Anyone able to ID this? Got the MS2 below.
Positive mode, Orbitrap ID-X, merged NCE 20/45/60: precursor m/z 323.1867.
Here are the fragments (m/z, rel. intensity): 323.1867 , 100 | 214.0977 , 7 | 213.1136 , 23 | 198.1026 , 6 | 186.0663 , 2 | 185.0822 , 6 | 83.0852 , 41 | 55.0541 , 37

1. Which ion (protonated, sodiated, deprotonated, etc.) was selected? [M+H]+
2. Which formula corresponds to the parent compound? C19H22N4O
3. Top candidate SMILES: CCn1nccc1-c1cccc(-c2noc(C3CCCCC3)n2)c1
